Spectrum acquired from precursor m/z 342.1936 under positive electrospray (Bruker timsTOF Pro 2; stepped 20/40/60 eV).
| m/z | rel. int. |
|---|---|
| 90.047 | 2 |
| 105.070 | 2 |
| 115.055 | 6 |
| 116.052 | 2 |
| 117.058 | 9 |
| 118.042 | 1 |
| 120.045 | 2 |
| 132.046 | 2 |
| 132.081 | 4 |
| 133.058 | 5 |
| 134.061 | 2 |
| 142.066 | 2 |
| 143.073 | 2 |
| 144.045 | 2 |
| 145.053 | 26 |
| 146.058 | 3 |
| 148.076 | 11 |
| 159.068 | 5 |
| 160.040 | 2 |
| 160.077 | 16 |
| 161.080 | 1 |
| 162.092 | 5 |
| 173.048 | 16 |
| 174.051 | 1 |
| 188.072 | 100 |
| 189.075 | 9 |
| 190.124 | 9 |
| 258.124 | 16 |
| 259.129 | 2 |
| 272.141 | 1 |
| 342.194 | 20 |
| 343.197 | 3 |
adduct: [M+H]+
formula: C18H23N5O2
name: N-(2-cyano-2-methylethyl)-5-ethyl-1-[4-(propan-2-yloxy)phenyl]-1H-1,2,3-triazole-4-carboxamide
smiles: CCc1c(C(=O)NCC(C)C#N)nnn1-c1ccc(OC(C)C)cc1
